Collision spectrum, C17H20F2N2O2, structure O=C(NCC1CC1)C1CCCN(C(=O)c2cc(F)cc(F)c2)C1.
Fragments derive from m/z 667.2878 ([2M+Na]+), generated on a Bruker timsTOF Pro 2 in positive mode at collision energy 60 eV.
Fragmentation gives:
252.0834 <0.17> <C13H12F2NO2+> | 345.1384 <1.00> <C17H20F2N2NaO2+>
CCS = 251.2
